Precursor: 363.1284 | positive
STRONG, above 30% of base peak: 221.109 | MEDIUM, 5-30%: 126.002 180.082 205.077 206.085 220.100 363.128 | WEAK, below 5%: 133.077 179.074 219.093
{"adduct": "[M+H]+", "candidate_formulas": "C20H18N4OS (+2.7 ppm), C14H18ClF3N6 (-6.2 ppm), C13H21F3O8 (+6.3 ppm), C11H21F3N4O4S (-6.7 ppm), C11H17F2N8O2P (+8.6 ppm); 106 CHNOPSFCl formulas within 10 ppm", "formula": "C20H18N4OS", "fragments": "221.109 C15H13N2+, 220.100 C15H12N2+, 206.085 C14H10N2+, 205.077 C14H9N2+, 126.002 C5H4NOS+", "smiles": "Cc1nc(C(=O)NC(c2ccccc2)c2nc3ccccc3n2C)cs1", "name": "2-methyl-N-[(1-methyl-1H-1,3-benzodiazol-2-yl)(phenyl)methyl]-1,3-thiazole-4-carboxamide", "instrument": "Bruker timsTOF Pro 2", "collision_energy": "20/40/60 eV combined", "ccs": "189.2"}
